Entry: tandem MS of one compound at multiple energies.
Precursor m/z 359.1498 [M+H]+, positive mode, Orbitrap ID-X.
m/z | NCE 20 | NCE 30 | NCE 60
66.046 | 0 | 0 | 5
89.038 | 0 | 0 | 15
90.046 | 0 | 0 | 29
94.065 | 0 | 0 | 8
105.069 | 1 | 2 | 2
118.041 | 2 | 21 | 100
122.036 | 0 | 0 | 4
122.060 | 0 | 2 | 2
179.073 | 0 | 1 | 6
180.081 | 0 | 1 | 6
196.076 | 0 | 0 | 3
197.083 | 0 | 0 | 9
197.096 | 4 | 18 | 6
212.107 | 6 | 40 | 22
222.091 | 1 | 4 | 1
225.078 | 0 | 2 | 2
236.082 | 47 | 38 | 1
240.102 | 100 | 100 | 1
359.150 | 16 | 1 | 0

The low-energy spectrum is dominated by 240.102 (C15H14NO2+), the high-energy spectrum by 118.041 (C8H6O+).
Q: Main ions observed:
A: 240.102 C15H14NO2+, 236.082 C14H10N3O+, 212.107 C14H14NO+, 118.041 C8H6O+, 90.046 C7H6+, 89.038 C7H5+
Q: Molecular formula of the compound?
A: C21H18N4O2
Q: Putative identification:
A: 4-(1H-1,2,3-benzotriazol-1-ylmethyl)-N-(2-methoxyphenyl)benzamide
Q: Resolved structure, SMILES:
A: COc1ccccc1NC(=O)c1ccc(Cn2nnc3ccccc32)cc1
